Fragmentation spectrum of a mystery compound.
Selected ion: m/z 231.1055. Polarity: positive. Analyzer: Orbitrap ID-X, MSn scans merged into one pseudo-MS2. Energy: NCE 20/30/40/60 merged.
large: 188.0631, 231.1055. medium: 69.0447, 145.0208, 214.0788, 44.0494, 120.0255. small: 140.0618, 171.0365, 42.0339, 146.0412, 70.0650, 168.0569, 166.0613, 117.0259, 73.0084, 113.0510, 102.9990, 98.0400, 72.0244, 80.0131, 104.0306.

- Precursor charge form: [M+H]+
- Top-ranked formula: C9H12F2N4O
- Best-matching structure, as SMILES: O=c1cc(C(F)F)[nH]c(N2CCNCC2)n1
